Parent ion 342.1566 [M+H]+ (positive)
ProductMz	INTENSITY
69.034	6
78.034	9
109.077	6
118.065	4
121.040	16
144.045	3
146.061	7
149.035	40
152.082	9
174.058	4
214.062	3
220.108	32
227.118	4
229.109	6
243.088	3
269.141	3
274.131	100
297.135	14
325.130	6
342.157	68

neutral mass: 341.1488
formula: C17H19N5O3
fragments: 274.131 C13H16N5O2+; 220.108 C11H14N3O2+; 149.035 C7H5N2O2+
groups: amide; pyridine; piperidine
name: 5-[3-(5-cyclopropyl-1,2,4-oxadiazol-3-yl)piperidine-1-carbonyl]pyridine-2-carboxamide
smiles: C1CC1c1nc(C2CCCN(C(=O)c3ccc(C(N)=O)nc3)C2)no1
instrument: Bruker timsTOF Pro 2
collision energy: 20/40/60 eV combined
ccs: 186.2
